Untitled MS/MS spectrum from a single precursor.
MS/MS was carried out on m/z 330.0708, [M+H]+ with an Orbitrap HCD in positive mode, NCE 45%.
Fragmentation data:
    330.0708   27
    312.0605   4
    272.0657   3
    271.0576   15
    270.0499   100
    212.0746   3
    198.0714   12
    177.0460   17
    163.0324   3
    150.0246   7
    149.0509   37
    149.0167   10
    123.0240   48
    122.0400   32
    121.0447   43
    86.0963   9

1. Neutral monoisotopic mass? 329.0634
2. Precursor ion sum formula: C16H13FN3O2S+
3. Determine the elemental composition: C16H12FN3O2S
4. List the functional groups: carboxylic acid, thioether, benzene ring, aryl fluoride
5. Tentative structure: O=C(O)CSc1nnc(-c2ccc(F)cc2)n1-c1ccccc1
